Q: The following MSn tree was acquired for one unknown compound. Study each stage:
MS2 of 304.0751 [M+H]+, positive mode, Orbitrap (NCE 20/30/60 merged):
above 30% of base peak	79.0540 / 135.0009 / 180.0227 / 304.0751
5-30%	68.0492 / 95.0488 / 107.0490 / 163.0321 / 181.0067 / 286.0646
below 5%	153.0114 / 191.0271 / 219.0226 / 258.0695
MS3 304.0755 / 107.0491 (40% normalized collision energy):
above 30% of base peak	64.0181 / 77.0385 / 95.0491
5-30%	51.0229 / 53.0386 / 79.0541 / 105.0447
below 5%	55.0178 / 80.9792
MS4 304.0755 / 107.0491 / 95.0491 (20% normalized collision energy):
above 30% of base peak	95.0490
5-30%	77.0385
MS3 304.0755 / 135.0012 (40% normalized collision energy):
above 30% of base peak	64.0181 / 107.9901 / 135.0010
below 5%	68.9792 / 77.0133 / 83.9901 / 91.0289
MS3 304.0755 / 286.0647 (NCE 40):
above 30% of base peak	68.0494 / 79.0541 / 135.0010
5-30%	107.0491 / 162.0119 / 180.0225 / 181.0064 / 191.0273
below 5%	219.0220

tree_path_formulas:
C14H14N3O3S+, minus C7H7N3O2S gives C7H7O+, minus C gives C6H7O+
C14H14N3O3S+, minus C8H11NO3 gives C6H3N2S+
C14H14N3O3S+, minus H2O gives C14H12N3O2S+
Which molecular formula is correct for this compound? C14H13N3O3S. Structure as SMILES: O=C(O)C1CC2CCC1N2C(=O)c1ncnc2ccsc12.
